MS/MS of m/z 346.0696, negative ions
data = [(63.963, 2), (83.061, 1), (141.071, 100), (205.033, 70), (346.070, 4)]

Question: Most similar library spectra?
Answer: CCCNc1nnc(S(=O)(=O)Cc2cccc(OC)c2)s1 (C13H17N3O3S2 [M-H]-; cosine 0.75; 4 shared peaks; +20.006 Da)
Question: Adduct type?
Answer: [M-H]-
Question: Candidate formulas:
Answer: C16H17N3O2S2 (+1.9 ppm), C10H15Cl2N9O (-2.3 ppm), C13H16ClF2N5S (-4.1 ppm), C12H15ClFN5O4 (-8.0 ppm); 96 CHNOPSFCl formulas within 10 ppm
Question: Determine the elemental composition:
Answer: C16H17N3O2S2
Question: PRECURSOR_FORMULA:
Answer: C16H16N3O2S2-
Question: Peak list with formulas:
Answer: 205.033 C11H9O2S-, 141.071 C11H9-
Question: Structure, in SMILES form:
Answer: c1ccc2cccc(CS(=O)(=O)c3nnc(NCCC)s3)c2c1
Question: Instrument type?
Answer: Bruker timsTOF Pro 2
Question: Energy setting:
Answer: 20 eV
Question: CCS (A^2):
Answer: 178.0
